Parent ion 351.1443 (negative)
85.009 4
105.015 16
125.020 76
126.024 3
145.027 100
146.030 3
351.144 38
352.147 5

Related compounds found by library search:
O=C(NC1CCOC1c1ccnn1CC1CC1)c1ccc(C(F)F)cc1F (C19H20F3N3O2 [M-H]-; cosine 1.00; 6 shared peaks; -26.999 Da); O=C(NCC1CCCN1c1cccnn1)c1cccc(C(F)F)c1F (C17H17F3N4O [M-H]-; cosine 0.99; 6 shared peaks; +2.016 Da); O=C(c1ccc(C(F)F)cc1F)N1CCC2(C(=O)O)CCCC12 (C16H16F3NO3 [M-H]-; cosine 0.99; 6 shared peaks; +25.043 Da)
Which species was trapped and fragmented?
[M-H]-
How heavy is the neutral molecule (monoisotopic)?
352.1511
Candidate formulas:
C17H19F3N4O (+1.4 ppm), C14H20N6O5 (+5.8 ppm), C14H28N2O4S2 (+7.2 ppm), C16H21FN4O4 (-8.8 ppm), C17H24F4OS (+9.0 ppm); 61 CHNOPSFCl formulas within 10 ppm
Formula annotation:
C17H19F3N4O
Assign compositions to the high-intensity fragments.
145.027 C7H4F3-, 125.020 C7H3F2-, 105.015 C7H2F-
Substructure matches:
amide; benzene ring; piperidine; pyrazole; aryl fluoride
Structure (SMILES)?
Cn1nccc1N1CCCC(NC(=O)c2cccc(C(F)F)c2F)C1
What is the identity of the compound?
3-(difluoromethyl)-2-fluoro-N-[1-(1-methyl-1H-pyrazol-5-yl)piperidin-3-yl]benzamide
Which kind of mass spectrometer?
Bruker timsTOF Pro 2
Which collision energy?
20/40/60 eV combined
Collision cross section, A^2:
183.4
